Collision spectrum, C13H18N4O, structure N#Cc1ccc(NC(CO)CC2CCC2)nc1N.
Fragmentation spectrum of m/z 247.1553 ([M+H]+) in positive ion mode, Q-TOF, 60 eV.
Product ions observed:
TALL, over 30% at m/z 118.040 [C6H4N3+] / 91.029 [C5H3N2+].
MEDIUM, 5 to 30% at m/z 135.067 [C6H7N4+] / 77.039 [C6H5+] / 64.018 / 159.067 [C8H7N4+].
SHORT, up to 5% at m/z 67.054 [C5H7+] / 79.054 [C6H7+].
CCS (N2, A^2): 161.9
